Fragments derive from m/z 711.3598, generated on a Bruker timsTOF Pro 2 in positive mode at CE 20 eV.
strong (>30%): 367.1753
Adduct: [2M+Na]+
Formula: C18H24N4O3
Precursor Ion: C36H48N8NaO6+
